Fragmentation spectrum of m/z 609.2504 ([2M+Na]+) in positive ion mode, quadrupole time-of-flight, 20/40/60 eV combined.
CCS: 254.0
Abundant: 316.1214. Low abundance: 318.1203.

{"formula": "C13H19N5OS"}
